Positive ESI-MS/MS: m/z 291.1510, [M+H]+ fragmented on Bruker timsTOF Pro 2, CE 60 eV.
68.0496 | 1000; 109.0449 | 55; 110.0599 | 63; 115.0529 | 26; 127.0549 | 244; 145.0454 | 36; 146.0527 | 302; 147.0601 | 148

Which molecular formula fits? C16H19FN2O2. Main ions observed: 147.0601 C10H8F+; 146.0527 C10H7F+; 68.0496 C4H6N+. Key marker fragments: 109.0449 = fluorobenzyl. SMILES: Cc1noc(C)c1CN1CC(O)CC1c1ccc(F)cc1. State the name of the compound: 1-[(3,5-dimethyl-1,2-oxazol-4-yl)methyl]-5-(4-fluorophenyl)pyrrolidin-3-ol.
